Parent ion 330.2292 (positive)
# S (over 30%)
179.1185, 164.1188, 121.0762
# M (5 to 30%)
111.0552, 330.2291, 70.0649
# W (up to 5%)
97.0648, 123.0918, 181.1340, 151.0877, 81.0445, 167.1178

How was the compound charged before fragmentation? [M+H]+. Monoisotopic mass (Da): 329.2216. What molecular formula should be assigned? C18H27N5O. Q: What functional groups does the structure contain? tertiary amine, piperidine, imidazole. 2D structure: Cn1ccnc1C1OCCCC1CN1CCC(c2c[nH]cn2)CC1. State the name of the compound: 4-(1H-imidazol-4-yl)-1-{[(2R,3S)-2-(1-methyl-1H-imidazol-2-yl)oxan-3-yl]methyl}piperidine. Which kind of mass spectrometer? Bruker timsTOF Pro 2. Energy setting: 40 eV. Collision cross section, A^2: 178.3.
